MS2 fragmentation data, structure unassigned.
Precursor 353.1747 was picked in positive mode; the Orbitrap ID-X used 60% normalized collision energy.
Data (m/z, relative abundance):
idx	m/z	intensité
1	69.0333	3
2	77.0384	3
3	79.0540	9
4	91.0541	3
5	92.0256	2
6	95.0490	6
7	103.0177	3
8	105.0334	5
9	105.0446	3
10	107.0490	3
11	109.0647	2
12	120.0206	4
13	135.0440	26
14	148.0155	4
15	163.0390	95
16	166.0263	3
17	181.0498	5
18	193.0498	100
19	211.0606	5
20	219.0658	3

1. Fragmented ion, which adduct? [M+H]+
2. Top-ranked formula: C22H24O4
3. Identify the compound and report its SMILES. COc1cc(OC)c2c(c1CC=C(C)C)OC(c1ccccc1)CC2=O
4. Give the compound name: candidone
5. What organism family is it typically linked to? Fabaceae
